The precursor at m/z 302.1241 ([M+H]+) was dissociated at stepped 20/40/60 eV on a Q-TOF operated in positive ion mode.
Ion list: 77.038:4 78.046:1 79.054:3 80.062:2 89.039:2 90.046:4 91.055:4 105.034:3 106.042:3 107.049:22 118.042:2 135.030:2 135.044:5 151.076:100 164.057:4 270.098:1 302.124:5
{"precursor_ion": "C14H16N5O3+", "fragments": "151.076 C9H11O2+, 135.044 C8H7O2+, 107.049 C7H7O+", "diagnostic_ions": "107.049 = hydroxybenzyl; 91.055 = benzyl/tropylium; 77.038 = phenyl", "formula": "C14H15N5O3", "groups": "methoxy; benzene ring; pyrazole; pyrimidine", "smiles": "N(Cc1ccc(OC)c(OC)c1)c1nc(=O)c2cn[nH]c2[nH]1"}
